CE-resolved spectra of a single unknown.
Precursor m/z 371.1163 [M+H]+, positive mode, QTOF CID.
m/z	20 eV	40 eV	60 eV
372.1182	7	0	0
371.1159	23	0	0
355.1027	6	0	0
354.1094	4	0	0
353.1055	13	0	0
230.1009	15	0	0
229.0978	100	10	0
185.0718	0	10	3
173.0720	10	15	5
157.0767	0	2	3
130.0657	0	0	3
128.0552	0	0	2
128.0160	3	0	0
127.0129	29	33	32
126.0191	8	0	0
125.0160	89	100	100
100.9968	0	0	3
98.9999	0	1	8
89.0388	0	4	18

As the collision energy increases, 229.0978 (C13H13N2O2+) gives way to 125.0160 (C7H6Cl+) as the dominant ion.
Fragments: 353.1055 C20H18ClN2O2+; 229.0978 C13H13N2O2+; 185.0718 C11H9N2O+; 173.0720 C9H14ClO+; 125.0160 C7H6Cl+; 89.0388 C7H5+
Formula: C20H19ClN2O3
Name: 2-{3-[(2-chlorophenyl)methoxy]-2-hydroxypropyl}-6-phenyl-2,3-dihydropyridazin-3-one
Smiles: O=c1ccc(-c2ccccc2)nn1CC(O)COCc1ccccc1Cl
